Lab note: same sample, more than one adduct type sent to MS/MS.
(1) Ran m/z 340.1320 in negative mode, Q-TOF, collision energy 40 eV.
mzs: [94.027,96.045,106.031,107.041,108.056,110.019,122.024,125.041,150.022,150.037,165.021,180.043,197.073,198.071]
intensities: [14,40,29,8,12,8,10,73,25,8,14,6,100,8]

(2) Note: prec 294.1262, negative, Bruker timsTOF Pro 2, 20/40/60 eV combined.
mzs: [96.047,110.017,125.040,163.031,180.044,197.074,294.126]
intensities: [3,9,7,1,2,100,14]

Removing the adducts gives 295.1338 from 340.1320 as [M+HCOO]-; 295.1335 from 294.1262 as [M-H]-.
Q: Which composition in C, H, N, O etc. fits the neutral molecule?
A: C14H18FN3O3
Q: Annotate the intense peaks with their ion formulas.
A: from the [M-H]- precursor, 197.074 C9H10FN2O2-, 125.040 C7H6FO-
Q: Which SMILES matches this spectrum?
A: COc1cc(F)cc(CNC(=O)NC2CC(=O)N(C)C2)c1
